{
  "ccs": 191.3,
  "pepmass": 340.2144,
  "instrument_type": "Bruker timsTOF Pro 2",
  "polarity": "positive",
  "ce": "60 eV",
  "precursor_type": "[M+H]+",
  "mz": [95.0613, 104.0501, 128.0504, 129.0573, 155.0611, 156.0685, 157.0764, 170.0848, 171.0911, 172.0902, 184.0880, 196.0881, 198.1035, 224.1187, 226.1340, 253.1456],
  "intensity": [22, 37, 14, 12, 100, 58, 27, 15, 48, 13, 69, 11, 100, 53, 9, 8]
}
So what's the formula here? C19H25N5O
Identify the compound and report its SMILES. c1(-c2ccccc2)nccc(N2CCN(CC(=O)NCCC)CC2)n1
